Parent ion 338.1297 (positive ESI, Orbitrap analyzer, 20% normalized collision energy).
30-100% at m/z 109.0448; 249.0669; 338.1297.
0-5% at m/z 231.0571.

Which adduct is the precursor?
[M+H]+
Molecular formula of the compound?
C19H16FN3O2
Major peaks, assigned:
109.0448 C7H6F+
Substructure-indicative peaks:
109.0448 = fluorobenzyl
Structure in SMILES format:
CN(C(=O)c1ccc(=O)n(Cc2ccc(F)cc2)n1)c1ccccc1
